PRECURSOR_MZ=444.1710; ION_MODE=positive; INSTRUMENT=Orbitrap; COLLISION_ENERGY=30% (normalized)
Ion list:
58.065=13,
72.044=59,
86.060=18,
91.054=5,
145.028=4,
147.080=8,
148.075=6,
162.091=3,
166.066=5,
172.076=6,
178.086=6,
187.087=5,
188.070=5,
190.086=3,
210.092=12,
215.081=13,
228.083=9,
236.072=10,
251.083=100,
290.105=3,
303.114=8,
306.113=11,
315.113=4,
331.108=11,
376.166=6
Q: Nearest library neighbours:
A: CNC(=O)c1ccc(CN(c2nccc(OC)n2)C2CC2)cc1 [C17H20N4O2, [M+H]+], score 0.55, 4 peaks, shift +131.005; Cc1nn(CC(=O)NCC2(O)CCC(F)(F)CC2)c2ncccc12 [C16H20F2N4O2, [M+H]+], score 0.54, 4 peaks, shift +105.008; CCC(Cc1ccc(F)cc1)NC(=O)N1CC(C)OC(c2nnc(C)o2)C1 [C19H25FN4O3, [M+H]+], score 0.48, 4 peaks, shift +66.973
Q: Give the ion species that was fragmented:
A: [M+H]+
Q: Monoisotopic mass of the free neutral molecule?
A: 443.1657
Q: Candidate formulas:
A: C16H29NO13 (-0.4 ppm), C17H28ClF2N3O6 (+0.6 ppm), C18H32ClF2N3OS2 (-1.4 ppm), C23H23F2N3O4 (-4.4 ppm); 96 CHNOPSFCl formulas within 5 ppm
Q: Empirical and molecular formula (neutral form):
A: C23H23F2N3O4
Q: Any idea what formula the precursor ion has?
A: C23H24F2N3O4+
Q: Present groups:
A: amide, methoxy, benzene ring
Q: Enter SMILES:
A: COc1cccc(C2(c3noc(C(F)(F)c4ccccc4OCC(=O)N(C)C)n3)CC2)c1
